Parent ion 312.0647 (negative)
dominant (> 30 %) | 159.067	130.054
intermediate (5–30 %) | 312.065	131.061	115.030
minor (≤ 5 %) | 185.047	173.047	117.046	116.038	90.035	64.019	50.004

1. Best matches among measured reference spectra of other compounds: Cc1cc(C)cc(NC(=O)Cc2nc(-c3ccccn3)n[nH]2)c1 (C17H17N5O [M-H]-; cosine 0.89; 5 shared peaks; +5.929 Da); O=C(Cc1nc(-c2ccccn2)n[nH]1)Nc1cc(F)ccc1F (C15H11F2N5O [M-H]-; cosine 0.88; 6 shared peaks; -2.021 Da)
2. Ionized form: [M-H]-
3. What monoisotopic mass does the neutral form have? 313.0730
4. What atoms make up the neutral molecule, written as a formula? C15H12ClN5O
5. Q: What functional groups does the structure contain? amide; benzene ring; pyridine; aryl chloride
6. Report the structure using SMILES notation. O=C(Cc1nc(-c2ccccn2)n[nH]1)Nc1ccc(Cl)cc1
7. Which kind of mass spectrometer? Orbitrap ID-X, MSn scans merged into one pseudo-MS2
8. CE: stepped or merged NCE 20/40/45/60
